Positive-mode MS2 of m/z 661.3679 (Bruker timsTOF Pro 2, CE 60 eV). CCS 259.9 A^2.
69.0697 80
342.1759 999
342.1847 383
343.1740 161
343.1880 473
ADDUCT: [2M+Na]+
FORMULA: C17H25N3O3
PRECURSOR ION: C34H50N6NaO6+
SMILES: CC(C)C(=O)Nc1ccc(NC(=O)CNCC2CCCO2)cc1
